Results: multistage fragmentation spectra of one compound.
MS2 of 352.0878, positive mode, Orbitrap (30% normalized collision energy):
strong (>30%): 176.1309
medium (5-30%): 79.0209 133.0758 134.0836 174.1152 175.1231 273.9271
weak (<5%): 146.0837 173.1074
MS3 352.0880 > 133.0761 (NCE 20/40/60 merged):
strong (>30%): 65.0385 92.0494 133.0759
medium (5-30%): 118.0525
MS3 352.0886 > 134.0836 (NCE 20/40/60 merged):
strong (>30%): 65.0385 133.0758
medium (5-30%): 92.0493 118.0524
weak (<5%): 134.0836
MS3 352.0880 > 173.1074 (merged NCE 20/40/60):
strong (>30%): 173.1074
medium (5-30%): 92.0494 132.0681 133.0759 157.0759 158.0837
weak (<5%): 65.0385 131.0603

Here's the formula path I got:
C16H19ClN3O2S+ -(C8H10ClNO2S)-> C8H9N2+
C16H19ClN3O2S+ -(C8H9ClNO2S)-> C8H10N2+
C16H19ClN3O2S+ -(C5H6ClNO2S)-> C11H13N2+
Q: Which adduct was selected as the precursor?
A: [M+H]+
Q: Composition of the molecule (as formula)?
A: C16H18ClN3O2S
Q: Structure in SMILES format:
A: CC1CN(C)c2ccccc2N(S(=O)(=O)c2cncc(Cl)c2)C1
